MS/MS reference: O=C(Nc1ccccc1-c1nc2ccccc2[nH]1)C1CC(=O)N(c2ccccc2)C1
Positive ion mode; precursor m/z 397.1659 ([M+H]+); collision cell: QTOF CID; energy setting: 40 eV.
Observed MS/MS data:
high [> 30 %]:
210.103 [C13H12N3+], 292.109 [C17H14N3O2+]
mid [5–30 %]:
106.066 [C7H8N+], 160.077 [C10H10NO+], 246.103 [C16H12N3+], 304.108 [C18H14N3O2+], 379.156 [C24H19N4O+]
low [≤ 5 %]:
132.045 [C8H6NO+], 132.082 [C9H10N+], 264.114 [C16H14N3O+], 274.098 [C17H12N3O+]
